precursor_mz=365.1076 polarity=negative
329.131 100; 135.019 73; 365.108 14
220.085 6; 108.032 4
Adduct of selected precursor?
[M+Cl]-
Give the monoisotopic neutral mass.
330.1380
Which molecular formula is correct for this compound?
C18H19FN2O3
Annotate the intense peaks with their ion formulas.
329.131 C18H18FN2O3-; 220.085 C11H12N2O3-; 135.019 C6H3N2O2-
SMILES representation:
O=C(Nc1ccc(=O)n(Cc2cccc(F)c2)c1)C1CCCOC1
Which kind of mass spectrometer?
Orbitrap ID-X
CE:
merged NCE 15/20/60
